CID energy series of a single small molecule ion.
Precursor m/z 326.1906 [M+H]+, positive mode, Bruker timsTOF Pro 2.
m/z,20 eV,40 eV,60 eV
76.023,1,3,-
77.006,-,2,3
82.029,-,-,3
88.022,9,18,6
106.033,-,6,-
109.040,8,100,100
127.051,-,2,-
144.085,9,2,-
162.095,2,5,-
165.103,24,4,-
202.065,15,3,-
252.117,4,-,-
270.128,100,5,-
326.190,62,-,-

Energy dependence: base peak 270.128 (C12H20N3O2S+) at low CE -> 109.040 (C5H5N2O+) at high CE.
FRAGMENTS	270.128 C12H20N3O2S+; 165.103 C9H13N2O+; 109.040 C5H5N2O+; 88.022 C3H6NS+
FORMULA	C16H27N3O2S
SMILES	Cc1nn(C(C)(C)C)cc1C(=O)N1CCS(=O)C(C)(C)CC1
NAME	4-(1-tert-butyl-3-methyl-1H-pyrazole-4-carbonyl)-7,7-dimethyl-1lambda4,4-thiazepan-1-one
